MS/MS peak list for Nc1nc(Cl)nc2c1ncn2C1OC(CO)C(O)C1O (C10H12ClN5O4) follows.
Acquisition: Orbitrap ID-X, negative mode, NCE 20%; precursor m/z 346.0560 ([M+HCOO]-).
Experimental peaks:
44.9978   5%
168.0079   58% C5H3ClN5-
300.0494   100% C10H11ClN5O4-
